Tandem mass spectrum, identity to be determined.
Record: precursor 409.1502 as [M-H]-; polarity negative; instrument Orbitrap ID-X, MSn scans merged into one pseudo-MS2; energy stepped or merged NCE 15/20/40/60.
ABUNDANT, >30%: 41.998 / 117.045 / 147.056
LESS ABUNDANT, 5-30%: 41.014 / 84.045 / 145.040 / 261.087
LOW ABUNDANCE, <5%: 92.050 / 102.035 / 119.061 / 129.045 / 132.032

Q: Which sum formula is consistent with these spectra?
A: C21H22N4O5
Q: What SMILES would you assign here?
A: O=C(CCCNC(=O)N1CC(=O)Nc2ccccc21)NCc1ccc2c(c1)OCO2
